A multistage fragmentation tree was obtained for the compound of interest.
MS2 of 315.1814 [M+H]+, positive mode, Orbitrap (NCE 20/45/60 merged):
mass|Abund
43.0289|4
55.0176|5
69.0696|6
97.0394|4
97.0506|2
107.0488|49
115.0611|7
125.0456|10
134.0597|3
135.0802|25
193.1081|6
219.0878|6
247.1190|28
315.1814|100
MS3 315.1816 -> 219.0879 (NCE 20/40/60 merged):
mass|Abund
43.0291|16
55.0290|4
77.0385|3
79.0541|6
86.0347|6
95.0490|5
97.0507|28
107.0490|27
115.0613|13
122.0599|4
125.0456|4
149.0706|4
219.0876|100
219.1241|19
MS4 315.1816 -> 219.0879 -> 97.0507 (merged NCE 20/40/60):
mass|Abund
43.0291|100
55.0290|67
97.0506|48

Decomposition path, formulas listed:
C17H23N4O2+ -(C7H12)-> C10H11N4O2+ -(C7H6O2)-> C3H5N4+
FORMULA	C17H22N4O2
SMILES	C1(Nc2nc(=O)c(Cc3ccc(OCC)cc3)n[nH]2)CCCC1
